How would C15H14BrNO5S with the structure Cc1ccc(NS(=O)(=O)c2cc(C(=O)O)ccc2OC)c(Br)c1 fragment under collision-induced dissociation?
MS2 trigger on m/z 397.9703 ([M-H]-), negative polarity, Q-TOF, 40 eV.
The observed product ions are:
- (78.919,19) = Br-
- (105.034,6) = C7H5O-
- (106.042,4) = C7H6O-
- (121.029,5) = C7H5O2-
- (170.003,4) = C7H6O3S-
- (183.976,100) = C7H7BrN-
CCS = 177.0
